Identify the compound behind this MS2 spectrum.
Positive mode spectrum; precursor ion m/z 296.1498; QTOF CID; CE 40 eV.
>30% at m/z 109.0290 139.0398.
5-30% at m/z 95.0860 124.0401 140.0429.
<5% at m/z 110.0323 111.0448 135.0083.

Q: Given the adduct [M+H]+, what is the neutral mass? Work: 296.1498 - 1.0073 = 295.1425 Da.
Mass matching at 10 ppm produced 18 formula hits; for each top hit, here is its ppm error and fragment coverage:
C15H21NO5 +1.9 ppm, 92%
C13H23F2NO2S +2.6 ppm, 63%
C13H18FN5O2 -6.5 ppm, 92%
C14H22N3O2P -8.3 ppm, 92%
Tie-break: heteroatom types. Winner C15H21NO5 (+1.9 ppm, RDBE 6); runner-up C13H18FN5O2 needs more element kinds.
Assign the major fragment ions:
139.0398 C7H7O3+, loss of C8H15NO2
135.0083 C7H3O3+, loss of C8H19NO2
124.0401 C6H6NO2+, loss of C9H16O3
111.0448 C6H7O2+, loss of C9H15NO3
109.0290 C6H5O2+, loss of C9H17NO3
95.0860 C7H11+, loss of C8H11NO5
Observed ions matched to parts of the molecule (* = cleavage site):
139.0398 *c1ccoc1CC(=O)OC
135.0083 *C(=O)Cc1occc1C(*)=O
124.0401 *Cc1occc1C(=O)N*
95.0860 *CC1CCCCC1*
Candidate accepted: COC(=O)Cc1occc1C(=O)NC1CCCCC1CO, C15H21NO5.
Note: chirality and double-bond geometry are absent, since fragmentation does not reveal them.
